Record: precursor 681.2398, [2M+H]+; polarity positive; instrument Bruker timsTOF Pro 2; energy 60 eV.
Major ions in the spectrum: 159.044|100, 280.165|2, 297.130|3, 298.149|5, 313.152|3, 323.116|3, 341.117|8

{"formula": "C17H16N4O4", "groups": "carboxylic acid; amide; benzene ring; furan", "smiles": "Cc1c(C(=O)N2Cc3nnc(C)n3CC2C(=O)O)oc2ccccc12"}
